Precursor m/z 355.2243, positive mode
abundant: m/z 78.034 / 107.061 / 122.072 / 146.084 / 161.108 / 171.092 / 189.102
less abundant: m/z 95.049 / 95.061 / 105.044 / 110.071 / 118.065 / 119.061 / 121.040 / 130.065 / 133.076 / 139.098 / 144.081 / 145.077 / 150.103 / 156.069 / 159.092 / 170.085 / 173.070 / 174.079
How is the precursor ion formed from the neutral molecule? [M+H]+. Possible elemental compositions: C19H26N6O (+0.6 ppm), C18H36ClFOS (+3.1 ppm), C18H31ClN4O (-4.6 ppm), C21H32F2S (-6.4 ppm); 36 CHNOPSFCl formulas within 10 ppm. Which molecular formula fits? C19H26N6O. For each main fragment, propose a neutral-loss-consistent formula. 189.102 C11H13N2O+; 171.092 C11H11N2+; 161.108 C10H13N2+; 146.084 C9H10N2+; 144.081 C10H10N+; 122.072 C6H8N3+; 107.061 C6H7N2+; 78.034 C5H4N+. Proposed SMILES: CC1CN(c2ccccn2)CC1C(=O)NCc1nnc(C2CCC2)n1C. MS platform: Bruker timsTOF Pro 2. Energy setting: 60 eV. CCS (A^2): 182.7.
